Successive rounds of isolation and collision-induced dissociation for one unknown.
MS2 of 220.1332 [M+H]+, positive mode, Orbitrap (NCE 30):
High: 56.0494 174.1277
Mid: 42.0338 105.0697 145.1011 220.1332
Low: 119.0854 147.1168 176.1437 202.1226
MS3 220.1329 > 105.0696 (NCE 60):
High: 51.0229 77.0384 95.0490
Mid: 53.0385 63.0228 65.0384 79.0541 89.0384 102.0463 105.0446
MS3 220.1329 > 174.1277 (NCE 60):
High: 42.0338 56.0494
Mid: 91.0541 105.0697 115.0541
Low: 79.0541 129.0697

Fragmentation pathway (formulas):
C13H18NO2+ -(C5H9NO2)-> C8H9+
C13H18NO2+ -(CH2O2)-> C12H16N+
FORMULA	C13H17NO2
SMILES	Cc1cccc(C2(C(=O)O)CCNCC2)c1
